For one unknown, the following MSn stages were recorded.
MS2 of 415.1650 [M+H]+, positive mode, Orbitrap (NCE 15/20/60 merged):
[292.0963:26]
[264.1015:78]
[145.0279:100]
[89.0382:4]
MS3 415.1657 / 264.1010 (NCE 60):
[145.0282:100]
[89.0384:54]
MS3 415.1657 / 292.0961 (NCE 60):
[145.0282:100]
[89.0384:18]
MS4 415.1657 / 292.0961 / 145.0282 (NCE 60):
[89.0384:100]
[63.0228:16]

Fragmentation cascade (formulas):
C25H23N2O4+, minus C8H9NO2 gives C17H14NO2+
C25H23N2O4+, minus C7H9NO gives C18H14NO3+, minus C9H9NO gives C9H5O2+
formula	C25H22N2O4
smiles	COc1cccc(NC(=O)C(Cc2ccccc2)NC(=O)c2cc3ccccc3o2)c1
name	EiM08-08779
